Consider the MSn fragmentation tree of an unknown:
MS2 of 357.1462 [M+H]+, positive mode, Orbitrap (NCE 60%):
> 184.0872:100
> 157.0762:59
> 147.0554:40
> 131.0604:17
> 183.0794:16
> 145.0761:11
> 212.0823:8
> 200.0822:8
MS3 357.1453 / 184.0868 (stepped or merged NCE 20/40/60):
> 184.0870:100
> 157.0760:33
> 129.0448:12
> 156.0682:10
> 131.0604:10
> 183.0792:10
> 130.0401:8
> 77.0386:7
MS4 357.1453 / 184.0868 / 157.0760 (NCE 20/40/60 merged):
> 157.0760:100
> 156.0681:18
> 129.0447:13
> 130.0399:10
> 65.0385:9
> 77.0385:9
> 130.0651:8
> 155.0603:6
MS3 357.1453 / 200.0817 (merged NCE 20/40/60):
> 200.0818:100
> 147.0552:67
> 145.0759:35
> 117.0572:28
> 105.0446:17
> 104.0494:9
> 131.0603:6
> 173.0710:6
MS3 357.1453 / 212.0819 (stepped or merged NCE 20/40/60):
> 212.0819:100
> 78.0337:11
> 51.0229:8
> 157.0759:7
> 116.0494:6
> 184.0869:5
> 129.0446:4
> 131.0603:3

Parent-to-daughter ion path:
C20H17N6O+, minus C9H7N3O gives C11H10N3+, minus CHN gives C10H9N2+
C20H17N6O+, minus C9H7N3 gives C11H10N3O+
C20H17N6O+, minus C8H7N3 gives C12H10N3O+
Which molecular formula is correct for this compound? C20H16N6O. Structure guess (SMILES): O=c1ccc(-c2ccncc2)nn1C1CN(c2cnc3ccccc3n2)C1.
